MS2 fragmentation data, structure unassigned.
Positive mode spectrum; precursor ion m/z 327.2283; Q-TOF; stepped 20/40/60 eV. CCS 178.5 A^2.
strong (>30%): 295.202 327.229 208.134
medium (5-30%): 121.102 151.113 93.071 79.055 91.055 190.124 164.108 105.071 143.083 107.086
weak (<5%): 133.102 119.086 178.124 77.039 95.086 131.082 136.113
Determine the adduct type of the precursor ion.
[M+H]+
Determine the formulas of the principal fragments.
295.202 C16H27N2O3+, 208.134 C12H18NO2+, 121.102 C9H13+
Elemental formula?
C17H30N2O4
Propose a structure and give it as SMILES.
COCC(COC)NC(=O)N1CC2(CCOCC2)C2CCCC21
